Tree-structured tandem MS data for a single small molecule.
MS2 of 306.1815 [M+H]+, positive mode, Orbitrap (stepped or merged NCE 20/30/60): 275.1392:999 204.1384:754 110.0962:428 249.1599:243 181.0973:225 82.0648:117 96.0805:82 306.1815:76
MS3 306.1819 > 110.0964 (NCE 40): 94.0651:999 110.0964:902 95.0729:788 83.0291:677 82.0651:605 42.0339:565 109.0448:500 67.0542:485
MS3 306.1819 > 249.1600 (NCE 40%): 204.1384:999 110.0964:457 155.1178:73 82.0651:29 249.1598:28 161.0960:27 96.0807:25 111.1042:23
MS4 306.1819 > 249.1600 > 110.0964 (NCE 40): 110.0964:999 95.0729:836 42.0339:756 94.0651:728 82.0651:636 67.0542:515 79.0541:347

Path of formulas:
C16H24N3O3+ -(C9H12N2O3)-> C7H12N+
C16H24N3O3+ -(C2H3NO)-> C14H21N2O2+ -(C7H9NO2)-> C7H12N+
Molecular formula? C16H23N3O3. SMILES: c1ccccc1OCC1CCN(CC(=O)NC(=O)NC)CC1.
